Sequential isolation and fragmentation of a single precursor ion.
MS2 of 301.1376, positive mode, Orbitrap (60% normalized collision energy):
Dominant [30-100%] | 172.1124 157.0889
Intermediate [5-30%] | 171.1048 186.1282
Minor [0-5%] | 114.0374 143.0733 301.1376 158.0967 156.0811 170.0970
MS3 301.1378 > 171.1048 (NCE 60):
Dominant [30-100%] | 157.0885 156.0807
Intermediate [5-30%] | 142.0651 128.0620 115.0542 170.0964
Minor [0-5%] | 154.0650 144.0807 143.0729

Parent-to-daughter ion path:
C17H21N2OS+ -(C5H8NOS)-> C12H13N+
adduct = [M+H]+
formula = C17H20N2OS
smiles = CCc1ccc2nc(C)cc(C(=O)N3CCSCC3)c2c1
name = 6-ETHYL-2-METHYL-4-(THIOMORPHOLINE-4-CARBONYL)QUINOLINE
